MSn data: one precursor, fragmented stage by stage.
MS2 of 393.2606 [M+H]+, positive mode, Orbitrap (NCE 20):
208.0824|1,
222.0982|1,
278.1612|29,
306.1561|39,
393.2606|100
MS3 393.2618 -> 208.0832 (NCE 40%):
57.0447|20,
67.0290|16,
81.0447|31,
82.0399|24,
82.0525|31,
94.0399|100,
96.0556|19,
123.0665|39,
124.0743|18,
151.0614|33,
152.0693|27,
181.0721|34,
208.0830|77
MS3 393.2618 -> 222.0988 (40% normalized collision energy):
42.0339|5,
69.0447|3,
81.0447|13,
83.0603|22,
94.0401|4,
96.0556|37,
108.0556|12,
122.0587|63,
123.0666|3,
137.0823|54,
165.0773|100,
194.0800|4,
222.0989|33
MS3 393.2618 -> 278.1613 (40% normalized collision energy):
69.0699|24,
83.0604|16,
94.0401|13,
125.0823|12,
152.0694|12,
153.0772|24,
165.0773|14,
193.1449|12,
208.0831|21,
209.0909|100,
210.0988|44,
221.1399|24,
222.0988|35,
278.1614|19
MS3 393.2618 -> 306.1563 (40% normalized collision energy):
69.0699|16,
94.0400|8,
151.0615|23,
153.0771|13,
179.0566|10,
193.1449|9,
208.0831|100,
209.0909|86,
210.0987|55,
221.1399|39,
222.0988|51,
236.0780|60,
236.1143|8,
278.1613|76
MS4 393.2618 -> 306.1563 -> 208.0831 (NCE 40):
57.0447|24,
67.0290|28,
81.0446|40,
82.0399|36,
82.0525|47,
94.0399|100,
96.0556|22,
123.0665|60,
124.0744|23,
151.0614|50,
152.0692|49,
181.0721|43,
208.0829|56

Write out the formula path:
C19H33N6O3+ -(C11H23NO)-> C8H10N5O2+
C19H33N6O3+ -(C10H21NO)-> C9H12N5O2+
C19H33N6O3+ -(C6H13NO)-> C13H20N5O2+
C19H33N6O3+ -(C5H13N)-> C14H20N5O3+ -(C6H10O)-> C8H10N5O2+
Which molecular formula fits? C19H32N6O3. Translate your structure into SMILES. C(CC(C)C)Nc1nc2c(c(=O)n(C)c(=O)n2C)n1CC(=O)NCCC(C)C.
